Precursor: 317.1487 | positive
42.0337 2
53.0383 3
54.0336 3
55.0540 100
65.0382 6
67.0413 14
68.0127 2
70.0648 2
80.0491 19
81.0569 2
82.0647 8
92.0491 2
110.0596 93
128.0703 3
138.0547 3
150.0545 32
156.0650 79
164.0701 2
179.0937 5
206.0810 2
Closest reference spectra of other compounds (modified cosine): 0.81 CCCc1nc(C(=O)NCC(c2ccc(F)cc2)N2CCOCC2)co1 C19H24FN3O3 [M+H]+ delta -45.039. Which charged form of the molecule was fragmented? [M+H]+. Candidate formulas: C17H20N2O4 (-2.8 ppm), C16H23F2O2P (+3.3 ppm), C9H22ClFN6O3 (-3.7 ppm); 22 CHNOPSFCl formulas within 5 ppm. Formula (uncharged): C17H20N2O4. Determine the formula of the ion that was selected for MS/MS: C17H21N2O4+. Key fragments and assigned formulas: 179.0937 C10H13NO2+; 150.0545 C8H8NO2+; 138.0547 C7H8NO2+; 110.0596 C6H8NO+; 82.0647 C5H8N+; 80.0491 C5H6N+; 67.0413 C4H5N+; 65.0382 C5H5+. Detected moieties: amide; methoxy; benzene ring. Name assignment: 6-methoxy-2-methyl-4-(2-propyl-1,3-oxazole-4-carbonyl)-3,4-dihydro-2H-1,4-benzoxazine. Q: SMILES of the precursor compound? CCCc1nc(C(=O)N2CC(C)Oc3ccc(OC)cc32)co1. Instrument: Orbitrap ID-X. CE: 60% (normalized).
